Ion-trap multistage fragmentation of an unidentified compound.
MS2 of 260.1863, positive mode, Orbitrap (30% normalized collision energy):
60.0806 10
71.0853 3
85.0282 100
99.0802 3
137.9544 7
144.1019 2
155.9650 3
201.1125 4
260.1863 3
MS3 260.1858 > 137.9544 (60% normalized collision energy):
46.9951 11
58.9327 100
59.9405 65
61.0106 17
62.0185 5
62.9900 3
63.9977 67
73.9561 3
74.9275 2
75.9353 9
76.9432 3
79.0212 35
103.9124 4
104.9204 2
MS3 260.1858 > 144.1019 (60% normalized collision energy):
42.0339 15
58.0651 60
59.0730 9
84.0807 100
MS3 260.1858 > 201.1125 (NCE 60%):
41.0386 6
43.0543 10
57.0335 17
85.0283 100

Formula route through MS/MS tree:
C13H26NO4+ -(C6H12O2)-> C7H14NO2+
C13H26NO4+ -(C3H9N)-> C10H17O4+
Fragmented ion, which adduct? [M]+. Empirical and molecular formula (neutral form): C13H26NO4+. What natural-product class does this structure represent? Fatty acids / Fatty esters / Fatty acyl carnitines. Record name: (R)-3-CARBOXY-2-(HEXANOYLOXY)-N,N,N-TRIMETHYLPROPAN-1-AMINIUM. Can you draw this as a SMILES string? CCCCCC(=O)OC(CC(=O)O)C[N+](C)(C)C.
